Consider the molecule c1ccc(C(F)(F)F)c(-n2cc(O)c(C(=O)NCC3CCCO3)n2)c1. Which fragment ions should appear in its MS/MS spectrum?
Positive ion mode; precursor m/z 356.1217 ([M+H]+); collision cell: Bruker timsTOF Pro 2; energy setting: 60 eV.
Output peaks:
mz = 107.0304 126.0288 127.0365 134.0411 145.0271 152.0317 172.0375 179.0423 180.0267 255.0389
Relative = 3 5 37 11 33 84 24 7 7 100
annotation = - [C4H4N3O2+] - - [C7H4F3+] - - - - [C11H6F3N2O2+]
